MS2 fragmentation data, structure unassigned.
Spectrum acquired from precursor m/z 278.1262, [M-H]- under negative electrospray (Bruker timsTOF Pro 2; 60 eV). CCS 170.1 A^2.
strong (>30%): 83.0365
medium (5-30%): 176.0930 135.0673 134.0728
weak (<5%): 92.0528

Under [M-H]-, neutral M equals 278.1262 + 1.0073 = 279.1335 Da.
Accurate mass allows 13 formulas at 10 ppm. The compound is C12H17N5O3 (+1.2 ppm, 7 rings plus double bonds).
How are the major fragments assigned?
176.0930 C8H10N5-, loss of C4H6O3
135.0673 C6H7N4-, loss of C6H9NO3
Likely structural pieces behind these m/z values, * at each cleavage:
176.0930 *Nc1cc(CCC)nc2ncnn12
135.0673 *Cc1cc(*)n2ncnc2n1
Pretty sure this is 2-hydroxy-2-methyl-3-({5-propyl-[1,2,4]triazolo[1,5-a]pyrimidin-7-yl}amino)propanoic acid, C12H17N5O3, SMILES CCCc1cc(NCC(C)(O)C(=O)O)n2ncnc2n1.
